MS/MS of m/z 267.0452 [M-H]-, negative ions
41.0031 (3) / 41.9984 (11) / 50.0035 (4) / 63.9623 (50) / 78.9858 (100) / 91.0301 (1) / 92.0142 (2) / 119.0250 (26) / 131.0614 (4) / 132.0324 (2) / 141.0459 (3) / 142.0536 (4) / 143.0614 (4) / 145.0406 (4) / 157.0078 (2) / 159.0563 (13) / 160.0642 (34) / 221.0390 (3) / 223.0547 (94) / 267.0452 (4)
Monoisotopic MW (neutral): 268.0518. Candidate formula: C11H12N2O4S. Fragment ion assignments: 223.0547 C10H11N2O2S-; 160.0642 C9H8N2O-; 159.0563 C9H7N2O-; 78.9858 CH3O2S-; 63.9623 O2S-. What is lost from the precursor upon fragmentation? CO2 (carbon dioxide) to 223.0547. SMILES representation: CS(=O)(=O)c1ncc(C#CCCCC(=O)O)cn1. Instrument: Orbitrap ID-X, MSn scans merged into one pseudo-MS2. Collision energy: stepped or merged NCE 15/20/40/60.
